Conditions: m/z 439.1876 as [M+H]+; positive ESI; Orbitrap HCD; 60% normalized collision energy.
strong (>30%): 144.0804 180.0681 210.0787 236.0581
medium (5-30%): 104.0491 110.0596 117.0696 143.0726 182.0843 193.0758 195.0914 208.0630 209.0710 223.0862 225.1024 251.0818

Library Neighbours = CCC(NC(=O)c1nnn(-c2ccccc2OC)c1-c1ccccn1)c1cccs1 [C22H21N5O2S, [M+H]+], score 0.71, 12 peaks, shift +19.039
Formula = C25H22N6O2
Fragments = 144.0804 C10H10N+; 143.0726 C10H9N+
Groups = amide; methoxy; benzene ring; pyridine; indole
Smiles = COc1ccccc1-n1nnc(C(=O)NCCc2c[nH]c3ccccc23)c1-c1ccccn1
